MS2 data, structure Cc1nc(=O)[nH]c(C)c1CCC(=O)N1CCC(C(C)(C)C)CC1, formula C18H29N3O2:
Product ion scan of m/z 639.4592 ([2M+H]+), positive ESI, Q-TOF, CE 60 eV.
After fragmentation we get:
320.234   1000 C18H30N3O2+
179.082   177 C9H11N2O2+
142.159   57 C9H20N+
140.144   47 C9H18N+
Ion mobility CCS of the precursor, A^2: 258.9
